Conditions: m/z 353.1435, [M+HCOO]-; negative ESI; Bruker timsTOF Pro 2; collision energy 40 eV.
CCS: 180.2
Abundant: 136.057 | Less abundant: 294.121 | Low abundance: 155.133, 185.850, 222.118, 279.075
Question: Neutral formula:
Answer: C15H18F2N4O
Question: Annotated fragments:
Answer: 136.057 C8H7FN-
Question: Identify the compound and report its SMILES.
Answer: CC(NC(=O)NCCc1ccc(F)cc1F)c1cnn(C)c1
